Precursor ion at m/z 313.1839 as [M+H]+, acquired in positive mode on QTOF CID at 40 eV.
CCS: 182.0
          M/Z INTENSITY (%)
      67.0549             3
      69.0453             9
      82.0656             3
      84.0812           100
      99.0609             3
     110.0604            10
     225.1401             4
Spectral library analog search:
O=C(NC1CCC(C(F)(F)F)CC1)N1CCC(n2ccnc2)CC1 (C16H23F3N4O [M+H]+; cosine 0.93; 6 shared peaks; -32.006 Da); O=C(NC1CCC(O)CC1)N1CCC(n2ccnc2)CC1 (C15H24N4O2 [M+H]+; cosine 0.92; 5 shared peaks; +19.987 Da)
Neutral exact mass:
312.1762
Formulas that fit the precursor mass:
C15H22F2N4O (+1.5 ppm), C12H23F3N4O2 (-2.2 ppm), C17H28O3S (+2.3 ppm); 24 CHNOPSFCl formulas within 10 ppm
Assigned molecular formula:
C15H22F2N4O
What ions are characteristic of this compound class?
84.0812 = tetrahydropyridinium (piperidine type)
Candidate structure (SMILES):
O=C(NC1CCC(F)(F)CC1)N1CCC(n2ccnc2)CC1
